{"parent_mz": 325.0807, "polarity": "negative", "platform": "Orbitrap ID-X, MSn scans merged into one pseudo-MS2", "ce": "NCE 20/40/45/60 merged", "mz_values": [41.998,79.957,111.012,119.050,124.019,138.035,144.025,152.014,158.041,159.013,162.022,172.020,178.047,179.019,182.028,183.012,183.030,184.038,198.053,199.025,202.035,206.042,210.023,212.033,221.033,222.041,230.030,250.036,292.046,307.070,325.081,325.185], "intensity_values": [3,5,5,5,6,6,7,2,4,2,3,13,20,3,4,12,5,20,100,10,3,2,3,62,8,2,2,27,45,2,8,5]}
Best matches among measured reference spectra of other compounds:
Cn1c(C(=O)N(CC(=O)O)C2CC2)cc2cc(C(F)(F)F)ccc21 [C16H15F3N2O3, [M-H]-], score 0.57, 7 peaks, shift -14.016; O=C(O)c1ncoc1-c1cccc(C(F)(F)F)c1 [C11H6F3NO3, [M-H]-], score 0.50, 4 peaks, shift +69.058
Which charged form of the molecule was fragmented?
[M-H]-
Formula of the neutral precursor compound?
C15H13F3N2O3
Assign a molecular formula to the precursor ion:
C15H12F3N2O3-
Structure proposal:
CC1(O)CN(C(=O)c2cc3ccc(C(F)(F)F)cc3[nH]c2=O)C1
